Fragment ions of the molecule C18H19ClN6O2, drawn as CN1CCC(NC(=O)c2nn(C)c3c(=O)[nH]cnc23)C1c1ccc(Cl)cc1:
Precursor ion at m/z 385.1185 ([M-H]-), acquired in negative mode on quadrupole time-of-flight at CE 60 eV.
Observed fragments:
122.036 999
134.024 971
147.032 664 C6H3N4O-
218.068 663 C9H8N5O2-
149.047 449 C6H5N4O-
107.012 181
106.029 169 C6H4NO-
192.053 68 C7H6N5O2-
120.020 63 C5H2N3O-
176.068 59
148.040 48
175.060 46
175.064 45
176.071 40
105.035 36
174.043 30 C7H4N5O-
135.032 27 C5H3N4O-
176.035 24
219.066 23
148.043 21
CCS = 197.7
